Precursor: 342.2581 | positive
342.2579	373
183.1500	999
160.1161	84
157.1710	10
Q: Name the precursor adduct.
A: [M+H]+
Q: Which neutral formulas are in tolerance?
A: C18H35N3OS (+2.2 ppm), C20H33F2NO (-6.4 ppm), C19H36NO2P (+7.2 ppm), C18H32FN3O2 (+8.7 ppm), C15H31N7O2 (-9.1 ppm); 12 CHNOPSFCl formulas within 10 ppm
Q: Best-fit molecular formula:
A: C18H35N3OS
Q: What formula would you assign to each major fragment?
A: 183.1500 C10H19N2O+, 160.1161 C8H18NS+
Q: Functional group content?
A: secondary amine, urea, thioether, piperidine
Q: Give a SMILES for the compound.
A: N1C(C)(C)CC(NC(=O)NC2CCCCC2SCC)CC1(C)C
Q: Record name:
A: 3-[2-(ethylsulfanyl)cyclohexyl]-1-(2,2,6,6-tetramethylpiperidin-4-yl)urea
Q: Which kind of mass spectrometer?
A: Bruker timsTOF Pro 2
Q: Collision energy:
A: 20 eV
Q: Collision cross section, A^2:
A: 189.0
